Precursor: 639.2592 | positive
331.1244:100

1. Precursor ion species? [2M+Na]+
2. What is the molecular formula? C13H19F3N2O3
3. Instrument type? Bruker timsTOF Pro 2
4. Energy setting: 40 eV
5. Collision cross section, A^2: 238.6
